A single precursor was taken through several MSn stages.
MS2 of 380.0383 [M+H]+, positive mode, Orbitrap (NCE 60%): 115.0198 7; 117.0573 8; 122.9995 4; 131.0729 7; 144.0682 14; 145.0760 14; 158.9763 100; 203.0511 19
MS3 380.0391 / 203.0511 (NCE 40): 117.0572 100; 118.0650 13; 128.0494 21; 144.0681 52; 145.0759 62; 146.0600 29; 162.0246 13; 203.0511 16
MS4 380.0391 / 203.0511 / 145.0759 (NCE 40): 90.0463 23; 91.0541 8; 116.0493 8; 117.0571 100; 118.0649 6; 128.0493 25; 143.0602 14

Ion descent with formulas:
C17H16Cl2N3OS+, minus C7H7Cl2O gives C10H9N3S+
Question: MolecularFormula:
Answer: C17H15Cl2N3OS
Question: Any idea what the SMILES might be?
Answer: Cn1c(SCc2c(Cl)cccc2Cl)nnc1C(O)c1ccccc1
